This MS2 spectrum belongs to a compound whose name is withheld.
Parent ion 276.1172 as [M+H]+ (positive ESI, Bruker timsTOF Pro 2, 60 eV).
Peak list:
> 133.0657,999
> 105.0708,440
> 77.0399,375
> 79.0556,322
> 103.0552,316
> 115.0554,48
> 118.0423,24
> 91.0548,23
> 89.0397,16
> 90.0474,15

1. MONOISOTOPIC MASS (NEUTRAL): 275.1092
2. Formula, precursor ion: C14H18N3OS+
3. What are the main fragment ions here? 133.0657 C9H9O+; 105.0708 C8H9+; 77.0399 C6H5+
4. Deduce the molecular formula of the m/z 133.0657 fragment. C9H9O+
5. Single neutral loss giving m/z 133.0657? C5H9N3S
6. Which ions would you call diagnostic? 91.0548 = benzyl/tropylium; 77.0399 = phenyl
7. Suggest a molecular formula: C14H17N3OS
8. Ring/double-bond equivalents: 8
9. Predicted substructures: aniline nitrogen, benzene ring
10. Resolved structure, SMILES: CC(C)c1nnc(NCc2ccc3c(c2)CCO3)s1
11. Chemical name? N-[(2,3-dihydro-1-benzofuran-5-yl)methyl]-5-(propan-2-yl)-1,3,4-thiadiazol-2-amine
